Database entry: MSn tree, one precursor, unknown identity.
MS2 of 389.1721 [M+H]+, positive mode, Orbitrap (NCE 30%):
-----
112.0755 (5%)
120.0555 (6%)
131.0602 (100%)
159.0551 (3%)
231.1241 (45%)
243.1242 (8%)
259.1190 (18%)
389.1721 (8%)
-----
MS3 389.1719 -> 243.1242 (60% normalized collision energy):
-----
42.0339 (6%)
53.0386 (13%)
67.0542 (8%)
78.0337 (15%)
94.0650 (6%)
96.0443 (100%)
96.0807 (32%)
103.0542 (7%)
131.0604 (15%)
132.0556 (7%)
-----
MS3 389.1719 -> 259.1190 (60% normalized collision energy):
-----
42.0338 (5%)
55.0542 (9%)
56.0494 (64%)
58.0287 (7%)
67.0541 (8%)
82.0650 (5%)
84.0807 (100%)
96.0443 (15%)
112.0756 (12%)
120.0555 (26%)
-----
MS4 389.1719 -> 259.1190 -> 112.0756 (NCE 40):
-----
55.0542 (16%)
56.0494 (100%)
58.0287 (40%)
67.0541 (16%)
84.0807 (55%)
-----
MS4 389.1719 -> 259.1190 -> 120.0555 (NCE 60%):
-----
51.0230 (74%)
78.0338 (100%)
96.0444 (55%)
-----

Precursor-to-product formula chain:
C21H21N6O2+ -(C8H6N2O)-> C13H15N4O+
C21H21N6O2+ -(C8H6N2)-> C13H15N4O2+ -(C7H5N3O)-> C6H10NO+
C21H21N6O2+ -(C8H6N2)-> C13H15N4O2+ -(C7H9NO2)-> C6H6N3+
Which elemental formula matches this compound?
C21H20N6O2
Structure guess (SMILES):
O=C(Cn1ncc2ccccc21)N1CCC(c2nc(-c3ccccn3)no2)CC1
